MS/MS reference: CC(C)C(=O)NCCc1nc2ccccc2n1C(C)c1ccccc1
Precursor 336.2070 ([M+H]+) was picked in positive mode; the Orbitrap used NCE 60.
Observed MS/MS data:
big peaks (>30%)	105.069, 145.076
mid-size peaks (5-30%)	133.076, 162.102
small peaks (<5%)	79.054, 103.054
